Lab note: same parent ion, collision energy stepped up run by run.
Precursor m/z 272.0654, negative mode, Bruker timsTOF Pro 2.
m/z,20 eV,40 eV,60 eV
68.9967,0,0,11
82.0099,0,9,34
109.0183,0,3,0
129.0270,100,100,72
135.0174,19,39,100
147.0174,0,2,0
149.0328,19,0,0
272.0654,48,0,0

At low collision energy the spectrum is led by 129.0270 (C5H3F2N2-); at high energy, 135.0174 (C4H2F3N2-) takes over.
Which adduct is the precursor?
[M-H]-
Major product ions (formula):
149.0328 C5H4F3N2-; 135.0174 C4H2F3N2-; 129.0270 C5H3F2N2-; 68.9967 CF3-
What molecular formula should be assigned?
C11H10F3N3O2
Inferred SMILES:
O=C(Cn1ccc(C(F)(F)F)n1)NCc1ccco1
